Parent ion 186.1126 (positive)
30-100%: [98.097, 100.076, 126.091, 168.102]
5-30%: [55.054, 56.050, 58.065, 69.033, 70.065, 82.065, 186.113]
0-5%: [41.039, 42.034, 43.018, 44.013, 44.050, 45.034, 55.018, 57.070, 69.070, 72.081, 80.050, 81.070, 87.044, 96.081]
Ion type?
[M+H]+
Molecular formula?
C9H15NO3
Top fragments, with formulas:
168.102 C9H14NO2+, 126.091 C7H12NO+, 100.076 C5H10NO+
So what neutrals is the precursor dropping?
H2O (water) to 168.102, C2H4O2 (acetic acid) to 126.091
Structure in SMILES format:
C(C)(CC(=O)O)N1CCCCC1=O
Instrument:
Orbitrap ID-X
Which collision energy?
stepped or merged NCE 20/30/60
